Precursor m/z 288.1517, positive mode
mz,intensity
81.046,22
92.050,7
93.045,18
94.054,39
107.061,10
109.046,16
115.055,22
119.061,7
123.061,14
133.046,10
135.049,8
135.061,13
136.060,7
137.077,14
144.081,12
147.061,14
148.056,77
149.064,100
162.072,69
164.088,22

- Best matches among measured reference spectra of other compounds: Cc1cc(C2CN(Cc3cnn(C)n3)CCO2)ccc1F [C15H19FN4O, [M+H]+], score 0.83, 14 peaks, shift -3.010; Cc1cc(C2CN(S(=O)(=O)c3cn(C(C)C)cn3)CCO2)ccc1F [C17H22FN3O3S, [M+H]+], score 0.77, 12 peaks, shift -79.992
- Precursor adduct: [M+H]+
- How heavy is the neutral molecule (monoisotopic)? 287.1434
- Which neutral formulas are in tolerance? C18H22ClN (+1.2 ppm), C8H20ClF2N7 (+2.6 ppm), C16H18FN3O (+3.6 ppm), C19H17N3 (+7.6 ppm), C11H18F5N3 (+8.1 ppm); 17 CHNOPSFCl formulas within 10 ppm
- MolecularFormula: C16H18FN3O
- Which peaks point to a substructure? 109.046 = fluorobenzyl
- IHD? 9
- Assigned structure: Cc1cc(C2CN(Cc3ncccn3)CCO2)ccc1F
- Compound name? 2-(4-fluoro-3-methylphenyl)-4-[(pyrimidin-2-yl)methyl]morpholine
- Instrument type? Bruker timsTOF Pro 2
- Which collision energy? 60 eV
- CCS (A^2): 171.0
